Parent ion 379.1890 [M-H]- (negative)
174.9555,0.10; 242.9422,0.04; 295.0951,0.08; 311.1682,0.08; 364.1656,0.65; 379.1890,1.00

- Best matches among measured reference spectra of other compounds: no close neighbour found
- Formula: C20H24N6O2
- Which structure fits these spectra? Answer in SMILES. COc1ccc(Nc2ncnc3c2cnn3C)cc1NC(=O)C1CCCCC1
- Instrument: Orbitrap ID-X
- Collision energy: 20% (normalized)
